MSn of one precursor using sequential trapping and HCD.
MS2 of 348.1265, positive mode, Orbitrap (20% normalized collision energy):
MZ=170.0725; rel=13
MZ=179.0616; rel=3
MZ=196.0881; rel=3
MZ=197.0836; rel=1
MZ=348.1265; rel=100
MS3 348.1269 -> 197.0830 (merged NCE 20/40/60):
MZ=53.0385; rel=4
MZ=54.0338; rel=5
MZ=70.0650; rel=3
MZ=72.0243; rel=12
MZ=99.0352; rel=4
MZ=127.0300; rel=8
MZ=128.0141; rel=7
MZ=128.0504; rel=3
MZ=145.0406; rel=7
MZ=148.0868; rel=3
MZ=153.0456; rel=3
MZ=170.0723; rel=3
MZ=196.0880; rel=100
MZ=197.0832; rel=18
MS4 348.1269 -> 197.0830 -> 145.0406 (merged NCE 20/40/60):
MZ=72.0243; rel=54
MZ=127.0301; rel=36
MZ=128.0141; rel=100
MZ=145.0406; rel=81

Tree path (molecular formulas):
C16H16F2N5O2+ -(C8H6FNO)-> C8H10FN4O+ -(FH5N2)-> C8H5N2O+
Adduct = [M+H]+
Formula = C16H15F2N5O2
Smiles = Cc1nc(N2CCN(c3nc4ccc(F)cc4o3)CC2)[nH]c(=O)c1F
